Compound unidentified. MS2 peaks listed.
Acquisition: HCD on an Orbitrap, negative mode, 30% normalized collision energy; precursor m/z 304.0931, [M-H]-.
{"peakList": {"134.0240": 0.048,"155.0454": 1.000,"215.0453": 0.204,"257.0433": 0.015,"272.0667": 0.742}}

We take [M-H]-, so the intact neutral weighs 304.0931 + 1.0073 = 305.1004 Da.
Q: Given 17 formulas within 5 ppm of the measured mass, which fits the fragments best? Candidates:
C9H16ClN7O3 +0.2 ppm, 100%
C12H17F2N3O2S -1.9 ppm, 100%
C14H15N3O5 -2.6 ppm, 100%
C13H21FNO2PS -3.6 ppm, 100%
Rather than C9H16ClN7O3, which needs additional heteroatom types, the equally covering C14H15N3O5 is selected (-2.6 ppm, RDBE 9).
Explained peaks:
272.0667 C13H10N3O4-, loss of methanol (CH4O)
215.0453 C11H7N2O3-, loss of C3H7NO2
155.0454 C6H7N2O3-, loss of C8H7NO2
134.0240 C7H4NO2-, loss of C7H10N2O3
In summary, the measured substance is COC(=O)Nc1cccc(Oc2cc(=O)n(C)c(=O)n2C)c1, of composition C14H15N3O5.
